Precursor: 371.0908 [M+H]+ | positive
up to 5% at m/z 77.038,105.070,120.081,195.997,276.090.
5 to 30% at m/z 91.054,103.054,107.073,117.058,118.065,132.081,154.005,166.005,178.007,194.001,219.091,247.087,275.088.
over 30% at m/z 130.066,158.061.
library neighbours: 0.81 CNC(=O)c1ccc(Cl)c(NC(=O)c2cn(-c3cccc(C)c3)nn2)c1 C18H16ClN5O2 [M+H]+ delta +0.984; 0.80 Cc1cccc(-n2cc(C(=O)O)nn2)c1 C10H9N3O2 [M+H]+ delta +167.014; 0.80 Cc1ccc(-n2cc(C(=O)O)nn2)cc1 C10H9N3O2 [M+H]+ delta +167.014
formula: C18H15ClN4O3
precursor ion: C18H16ClN4O3+
groups: ester; amide; methoxy; benzene ring; aryl chloride
smiles: COC(=O)c1ccc(Cl)c(NC(=O)c2cn(-c3ccc(C)cc3)nn2)c1
name: methyl 4-chloro-3-[1-(4-methylphenyl)-1H-1,2,3-triazole-4-amido]benzoate
instrument: Bruker timsTOF Pro 2
collision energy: 40 eV
ccs: 188.3
